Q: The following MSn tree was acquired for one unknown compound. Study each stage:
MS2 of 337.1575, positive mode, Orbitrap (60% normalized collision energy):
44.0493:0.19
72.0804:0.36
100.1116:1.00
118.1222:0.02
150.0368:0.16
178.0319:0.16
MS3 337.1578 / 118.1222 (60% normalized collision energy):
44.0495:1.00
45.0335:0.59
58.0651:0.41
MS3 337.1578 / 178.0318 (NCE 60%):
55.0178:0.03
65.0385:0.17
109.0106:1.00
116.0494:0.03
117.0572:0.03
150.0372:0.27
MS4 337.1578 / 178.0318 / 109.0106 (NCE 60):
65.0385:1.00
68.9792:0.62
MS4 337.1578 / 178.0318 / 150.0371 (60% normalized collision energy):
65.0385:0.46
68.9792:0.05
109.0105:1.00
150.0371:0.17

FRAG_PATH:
C17H25N2O3S+, minus C11H9NO2S gives C6H16NO+
C17H25N2O3S+, minus C8H17NO2 gives C9H8NOS+, minus C3H3NO gives C6H5S+
C17H25N2O3S+, minus C8H17NO2 gives C9H8NOS+, minus CO gives C8H8NS+
Q: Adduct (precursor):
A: [M+H]+
Q: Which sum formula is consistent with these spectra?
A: C17H24N2O3S
Q: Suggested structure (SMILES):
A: CCN(CC)CCOC(=O)CC1(C)Sc2ccccc2NC1=O
